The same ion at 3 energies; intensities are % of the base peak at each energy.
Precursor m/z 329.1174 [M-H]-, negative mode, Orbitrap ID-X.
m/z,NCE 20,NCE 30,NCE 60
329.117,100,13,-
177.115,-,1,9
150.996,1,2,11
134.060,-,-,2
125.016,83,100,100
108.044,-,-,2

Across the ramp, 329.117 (C17H18ClN4O-) is the base peak at the low end and 125.016 (C7H6Cl-) at the high end.
Dominant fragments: 150.996 C8H4ClO-, 125.016 C7H6Cl-
Neutral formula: C17H19ClN4O
Best-matching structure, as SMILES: O=C(Cc1ccc(Cl)cc1)Nc1cnc(N2CCCCC2)nc1
Exam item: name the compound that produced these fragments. 2-(4-CHLOROPHENYL)-N-[2-(PIPERIDIN-1-YL)PYRIMIDIN-5-YL]ACETAMIDE
